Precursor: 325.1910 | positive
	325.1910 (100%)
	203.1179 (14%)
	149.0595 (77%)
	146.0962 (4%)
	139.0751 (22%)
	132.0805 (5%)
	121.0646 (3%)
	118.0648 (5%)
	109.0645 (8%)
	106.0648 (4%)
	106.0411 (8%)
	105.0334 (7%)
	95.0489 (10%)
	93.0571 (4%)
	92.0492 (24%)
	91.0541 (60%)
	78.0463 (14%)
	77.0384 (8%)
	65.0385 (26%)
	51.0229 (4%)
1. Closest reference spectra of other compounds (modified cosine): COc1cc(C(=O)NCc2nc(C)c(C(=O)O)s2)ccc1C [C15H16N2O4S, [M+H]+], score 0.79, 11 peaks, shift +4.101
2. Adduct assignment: [M+H]+
3. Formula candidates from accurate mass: C20H24N2O2 (-0.2 ppm), C12H28N4O4S (+1.8 ppm), C15H25ClN6 (+2.5 ppm), C15H24F4N2O (+3.8 ppm); 13 CHNOPSFCl formulas within 5 ppm
4. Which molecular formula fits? C20H24N2O2
5. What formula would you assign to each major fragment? 203.1179 C12H15N2O+, 149.0595 C9H9O2+, 95.0489 C6H7O+, 92.0492 C6H6N+, 91.0541 C7H7+, 78.0463 C6H6+, 77.0384 C6H5+, 65.0385 C5H5+
6. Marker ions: 105.0334 = benzoyl, 77.0384 = phenyl
7. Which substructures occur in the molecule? amide; methoxy; benzene ring; pyridine; piperidine
8. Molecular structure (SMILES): c1(C(=O)N2CCC(Cc3cccnc3)CC2)ccc(C)c(OC)c1
9. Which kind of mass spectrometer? Orbitrap ID-X, MSn scans merged into one pseudo-MS2
10. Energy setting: merged NCE 15/20/40/45/60
